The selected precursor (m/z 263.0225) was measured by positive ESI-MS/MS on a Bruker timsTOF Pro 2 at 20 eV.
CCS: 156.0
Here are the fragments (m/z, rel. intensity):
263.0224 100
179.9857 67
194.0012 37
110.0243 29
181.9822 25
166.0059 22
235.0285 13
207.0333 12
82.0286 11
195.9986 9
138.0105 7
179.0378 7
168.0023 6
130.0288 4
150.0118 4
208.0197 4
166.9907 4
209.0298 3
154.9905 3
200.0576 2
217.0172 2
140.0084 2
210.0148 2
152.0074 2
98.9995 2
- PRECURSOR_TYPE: [M+H-H2O]+
- Molecular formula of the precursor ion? C12H8ClN2O3+
- Fragment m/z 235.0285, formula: C11H8ClN2O2+
- Composition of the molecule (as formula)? C12H9ClN2O4
- What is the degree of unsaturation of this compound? 9
- Functional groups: carboxylic acid, amide, benzene ring, aryl chloride
- Any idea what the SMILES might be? Cc1cc(C(=O)Nc2ccc(Cl)c(C(=O)O)c2)on1
